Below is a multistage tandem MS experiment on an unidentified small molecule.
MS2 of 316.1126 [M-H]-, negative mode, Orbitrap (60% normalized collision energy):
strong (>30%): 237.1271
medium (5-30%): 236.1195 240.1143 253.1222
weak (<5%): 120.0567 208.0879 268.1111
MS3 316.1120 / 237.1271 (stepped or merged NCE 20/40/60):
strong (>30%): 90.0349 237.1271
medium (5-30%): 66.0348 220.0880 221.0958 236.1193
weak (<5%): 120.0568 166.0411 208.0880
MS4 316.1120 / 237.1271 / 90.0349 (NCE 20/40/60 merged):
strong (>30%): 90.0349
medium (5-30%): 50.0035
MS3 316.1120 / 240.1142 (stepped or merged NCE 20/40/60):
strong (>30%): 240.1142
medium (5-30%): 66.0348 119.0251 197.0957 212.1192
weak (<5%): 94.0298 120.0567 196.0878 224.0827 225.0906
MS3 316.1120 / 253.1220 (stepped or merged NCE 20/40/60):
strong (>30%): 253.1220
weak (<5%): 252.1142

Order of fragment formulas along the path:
C16H18N3O2S-, minus CH3O2S gives C15H15N3-, minus C9H11N2 gives C6H4N-
Write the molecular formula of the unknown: C16H19N3O2S. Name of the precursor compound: 2-cyclopropyl-6-ethyl-N-(4-methanesulfonylphenyl)pyrimidin-4-amine. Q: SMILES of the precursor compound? CCc1cc(Nc2ccc(S(C)(=O)=O)cc2)nc(C2CC2)n1.
